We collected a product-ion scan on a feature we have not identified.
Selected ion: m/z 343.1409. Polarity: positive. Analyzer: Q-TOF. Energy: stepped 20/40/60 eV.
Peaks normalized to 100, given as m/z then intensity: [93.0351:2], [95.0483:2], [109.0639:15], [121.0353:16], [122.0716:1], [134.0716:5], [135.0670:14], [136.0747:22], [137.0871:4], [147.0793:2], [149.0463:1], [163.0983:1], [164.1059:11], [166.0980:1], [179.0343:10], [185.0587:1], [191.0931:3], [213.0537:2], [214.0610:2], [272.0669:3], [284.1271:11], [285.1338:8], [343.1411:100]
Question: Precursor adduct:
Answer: [M+H]+
Question: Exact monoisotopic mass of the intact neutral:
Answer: 342.1328
Question: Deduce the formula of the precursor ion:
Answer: C17H19N4O4+
Question: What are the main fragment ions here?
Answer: 285.1338 C15H17N4O2+; 179.0343 C9H7O4+; 136.0747 C8H10NO+; 135.0670 C6H7N4+; 109.0639 C7H9O+
Question: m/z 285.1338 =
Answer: C15H17N4O2+
Question: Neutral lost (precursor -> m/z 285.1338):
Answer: C2H2O2
Question: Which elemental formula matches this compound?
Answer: C17H18N4O4
Question: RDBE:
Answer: 11
Question: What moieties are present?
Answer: carboxylic acid; amide; benzene ring; pyrrolidine; pyrimidine
Question: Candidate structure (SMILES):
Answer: O=C(O)COc1ccc(C(=O)Nc2cncnc2N2CCCC2)cc1
